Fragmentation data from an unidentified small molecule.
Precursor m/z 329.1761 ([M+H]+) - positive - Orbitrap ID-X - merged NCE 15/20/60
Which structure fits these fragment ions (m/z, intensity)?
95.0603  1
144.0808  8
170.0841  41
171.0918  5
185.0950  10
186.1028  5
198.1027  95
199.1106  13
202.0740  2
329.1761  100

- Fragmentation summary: 199.1106 C12H13N3+; 198.1027 C12H12N3+; 170.0841 C11H10N2+
- Formula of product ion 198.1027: C12H12N3+
- Neutral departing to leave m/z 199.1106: C9H8N
- State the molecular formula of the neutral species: C21H20N4
- how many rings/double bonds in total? 14
- How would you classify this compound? Tryptamines and derivatives
- Annotated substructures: aniline nitrogen, benzene ring, pyridine, indole
- Best-matching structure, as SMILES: c1ccc2c(CCNc3ccc(Nc4ccncc4)cc3)c[nH]c2c1
- Compound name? Serdemetan
